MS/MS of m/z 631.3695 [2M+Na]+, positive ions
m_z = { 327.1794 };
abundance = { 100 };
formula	C16H24N4O2
fragments	327.1794 C16H24N4NaO2+
instrument	Bruker timsTOF Pro 2
collision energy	60 eV
ccs	258.9
